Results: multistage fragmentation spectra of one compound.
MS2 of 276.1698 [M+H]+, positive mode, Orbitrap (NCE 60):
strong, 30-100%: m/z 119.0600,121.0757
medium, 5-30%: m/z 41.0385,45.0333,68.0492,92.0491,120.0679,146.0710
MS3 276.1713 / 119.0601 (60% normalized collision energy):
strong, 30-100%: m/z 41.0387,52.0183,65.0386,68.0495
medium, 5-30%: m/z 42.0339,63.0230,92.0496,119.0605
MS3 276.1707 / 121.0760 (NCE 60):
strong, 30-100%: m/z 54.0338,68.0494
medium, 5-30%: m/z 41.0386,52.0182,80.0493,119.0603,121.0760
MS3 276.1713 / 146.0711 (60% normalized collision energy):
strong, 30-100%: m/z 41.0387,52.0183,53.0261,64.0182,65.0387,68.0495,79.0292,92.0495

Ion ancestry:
C15H22N3O2+, minus C8H15NO2 gives C7H7N2+
C15H22N3O2+, minus C8H13NO2 gives C7H9N2+
C15H22N3O2+, minus C7H14O2 gives C8H8N3+
Question: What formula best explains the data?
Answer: C15H21N3O2
Question: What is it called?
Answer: 4-(2-cyclopropylpyrimidine-4-carbonyl)-3-ethyl-3-methylmorpholine
Question: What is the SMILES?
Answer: C1OCCN(C(=O)c2ccnc(C3CC3)n2)C1(C)CC
